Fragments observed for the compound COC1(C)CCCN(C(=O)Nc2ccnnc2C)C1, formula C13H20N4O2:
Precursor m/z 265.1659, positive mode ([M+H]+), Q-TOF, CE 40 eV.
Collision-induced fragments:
**big peaks [> 30 %]** 98.097, 136.051
**mid-size peaks [5–30 %]** 70.066, 82.066, 84.082, 96.081, 97.089, 112.113, 124.076, 156.102
**small peaks [≤ 5 %]** 79.055, 81.071, 83.074, 88.040, 96.045, 108.056, 110.097, 111.056
CCS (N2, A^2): 160.8
